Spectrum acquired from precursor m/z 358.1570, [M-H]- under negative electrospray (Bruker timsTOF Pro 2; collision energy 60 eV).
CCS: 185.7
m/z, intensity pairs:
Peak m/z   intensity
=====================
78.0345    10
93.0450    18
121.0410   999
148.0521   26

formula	C22H21N3O2
smiles	c1cccc(CCc2ccccc2C(=O)N2CCc3nc[nH]c(=O)c3C2)c1
